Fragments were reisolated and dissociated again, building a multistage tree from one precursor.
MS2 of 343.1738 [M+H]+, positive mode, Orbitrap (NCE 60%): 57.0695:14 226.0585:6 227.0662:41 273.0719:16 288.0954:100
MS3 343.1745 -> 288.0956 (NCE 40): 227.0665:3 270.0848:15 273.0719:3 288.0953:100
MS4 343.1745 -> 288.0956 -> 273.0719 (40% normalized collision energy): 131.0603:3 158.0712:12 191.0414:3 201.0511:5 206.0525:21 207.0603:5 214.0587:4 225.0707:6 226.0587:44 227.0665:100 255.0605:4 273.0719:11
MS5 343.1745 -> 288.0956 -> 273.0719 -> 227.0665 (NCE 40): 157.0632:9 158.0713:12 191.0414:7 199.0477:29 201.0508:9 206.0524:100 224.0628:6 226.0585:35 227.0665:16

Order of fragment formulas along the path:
C16H22F3N4O+ -(CH10FN)-> C15H12F2N3O+ -(CH3)-> C14H9F2N3O+
1. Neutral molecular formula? C16H21F3N4O
2. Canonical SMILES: CC(C)CNC(=O)c1cc2nc(C(C)(C)C)cc(C(F)(F)F)n2n1
